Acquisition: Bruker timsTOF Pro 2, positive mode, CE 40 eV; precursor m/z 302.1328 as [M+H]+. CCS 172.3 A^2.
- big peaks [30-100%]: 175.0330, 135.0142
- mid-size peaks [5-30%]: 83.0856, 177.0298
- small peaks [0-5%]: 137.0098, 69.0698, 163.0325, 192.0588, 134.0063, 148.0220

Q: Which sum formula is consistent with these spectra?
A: C16H19N3OS
Q: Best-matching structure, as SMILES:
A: C=C(C)CC(C)C(=O)NCc1nc(-c2ccccn2)cs1
